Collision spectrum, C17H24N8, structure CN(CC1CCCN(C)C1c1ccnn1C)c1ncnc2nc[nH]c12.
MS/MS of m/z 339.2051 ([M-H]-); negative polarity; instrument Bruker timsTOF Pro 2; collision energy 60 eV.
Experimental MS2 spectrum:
m/z 92.026 (I=2.3), m/z 117.020 (I=30.4) C5HN4-, m/z 118.028 (I=14.2) C5H2N4-, m/z 119.036 (I=10.8) C5H3N4-, m/z 132.044 (I=24.2) C6H4N4-, m/z 133.040 (I=32.3) C5H3N5-, m/z 144.031 (I=6.6) C6H2N5-, m/z 146.047 (I=100.0) C6H4N5-, m/z 148.063 (I=18.4) C6H6N5-, m/z 158.047 (I=3.0) C7H4N5-, m/z 186.077 (I=2.4) C9H8N5-, m/z 188.093 (I=3.3) C9H10N5-
Collision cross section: 184.0
